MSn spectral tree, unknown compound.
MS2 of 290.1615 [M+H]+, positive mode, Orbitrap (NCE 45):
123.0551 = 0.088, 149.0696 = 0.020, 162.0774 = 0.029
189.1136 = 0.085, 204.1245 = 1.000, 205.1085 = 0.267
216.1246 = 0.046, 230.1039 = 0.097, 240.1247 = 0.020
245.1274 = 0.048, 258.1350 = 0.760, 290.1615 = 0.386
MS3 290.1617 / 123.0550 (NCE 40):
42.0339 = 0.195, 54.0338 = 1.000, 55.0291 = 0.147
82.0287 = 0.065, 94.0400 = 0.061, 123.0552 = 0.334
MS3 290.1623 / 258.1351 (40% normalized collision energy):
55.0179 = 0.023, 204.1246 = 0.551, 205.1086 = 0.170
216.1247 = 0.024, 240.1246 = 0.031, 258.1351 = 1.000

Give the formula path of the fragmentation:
C14H20N5O2+, minus CH4O gives C13H16N5O+
Identify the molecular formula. C14H19N5O2. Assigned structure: COCCc1nc(-c2cnc(C3CCCC3)nc2N)no1.
